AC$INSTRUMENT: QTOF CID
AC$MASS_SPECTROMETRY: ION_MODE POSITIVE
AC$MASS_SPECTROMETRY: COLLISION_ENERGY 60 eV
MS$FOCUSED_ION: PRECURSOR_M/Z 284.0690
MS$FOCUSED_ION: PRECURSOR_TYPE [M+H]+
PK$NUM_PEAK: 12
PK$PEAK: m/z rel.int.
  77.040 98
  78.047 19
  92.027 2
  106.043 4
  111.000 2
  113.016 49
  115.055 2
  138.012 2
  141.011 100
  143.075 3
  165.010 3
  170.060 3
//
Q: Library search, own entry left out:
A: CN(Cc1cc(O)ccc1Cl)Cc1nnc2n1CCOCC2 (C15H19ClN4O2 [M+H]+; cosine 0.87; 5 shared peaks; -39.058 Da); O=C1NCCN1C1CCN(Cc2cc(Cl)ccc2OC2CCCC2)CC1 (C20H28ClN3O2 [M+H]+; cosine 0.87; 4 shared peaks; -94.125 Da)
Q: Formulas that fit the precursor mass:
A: C13H14ClNO4 (+2.1 ppm), C7H15ClN5O3P (+5.7 ppm), C16H10FNO3 (-9.7 ppm); 39 CHNOPSFCl formulas within 10 ppm
Q: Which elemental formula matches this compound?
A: C13H14ClNO4
Q: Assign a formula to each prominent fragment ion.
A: 141.011 C7H6ClO+, 113.016 C6H6Cl+, 78.047 C6H6+, 77.040 C6H5+
Q: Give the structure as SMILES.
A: COC(=O)C1(NC(=O)Cc2cc(Cl)ccc2O)CC1
